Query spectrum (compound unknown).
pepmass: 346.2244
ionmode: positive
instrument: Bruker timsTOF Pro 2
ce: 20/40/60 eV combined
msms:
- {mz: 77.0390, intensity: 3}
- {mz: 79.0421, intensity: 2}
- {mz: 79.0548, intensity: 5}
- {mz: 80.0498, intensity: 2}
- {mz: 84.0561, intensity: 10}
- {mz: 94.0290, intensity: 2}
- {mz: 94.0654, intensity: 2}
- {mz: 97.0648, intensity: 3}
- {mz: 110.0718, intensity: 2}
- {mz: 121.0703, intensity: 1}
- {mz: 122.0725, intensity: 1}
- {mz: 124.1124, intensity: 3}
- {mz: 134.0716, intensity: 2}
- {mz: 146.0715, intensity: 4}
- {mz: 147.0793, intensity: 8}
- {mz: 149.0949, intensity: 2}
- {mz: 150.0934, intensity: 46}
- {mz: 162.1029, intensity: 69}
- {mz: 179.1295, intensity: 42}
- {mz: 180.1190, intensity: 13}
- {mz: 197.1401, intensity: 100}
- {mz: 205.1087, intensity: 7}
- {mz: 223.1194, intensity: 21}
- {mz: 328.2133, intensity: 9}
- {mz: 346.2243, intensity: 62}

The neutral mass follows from [M+H]+ as 346.2244 - 1.0073 = 345.2171 Da.
19 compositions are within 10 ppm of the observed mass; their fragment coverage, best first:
C18H27N5O2 +1.9 ppm, 83%
C16H26F3N5 +9.0 ppm, 77%
C13H25F2N9 -8.6 ppm, 75%
C15H28FN5O3 -1.4 ppm, 69%
Discriminating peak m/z 223.1194: C18H27N5O2 explains as C10H15N4O2+; C16H26F3N5 has no candidate.
C18H27N5O2 (+1.9 ppm, RDBE 8) gives the best fit to the product ions.
Can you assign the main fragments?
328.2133 C18H26N5O+, loss of water (H2O)
223.1194 C10H15N4O2+, loss of C8H13N
205.1087 C10H13N4O+, loss of C8H15NO
197.1401 C9H17N4O+, loss of C9H11NO
179.1295 C9H15N4+, loss of C9H13NO2
162.1029 C9H12N3+, loss of C9H16N2O2
150.0934 C9H12NO+, loss of C9H16N4O
84.0561 C3H6N3+, loss of C15H22N2O2
79.0548 C6H7+, loss of C12H21N5O2
Give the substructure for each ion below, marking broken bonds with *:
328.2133 *C1CC(c2nncn2C)CC1CNC(=O)c1cc(CC(C)C)c[nH]1
223.1194 *C(=O)NCC1CC(c2nncn2C)CC1O
205.1087 *C(=O)NCC1CC(c2nncn2C)CC1*
197.1401 *NCC1CC(c2nncn2C)CC1O
ID: CC(C)Cc1c[nH]c(C(=O)NCC2CC(c3nncn3C)CC2O)c1  FORMULA: C18H27N5O2
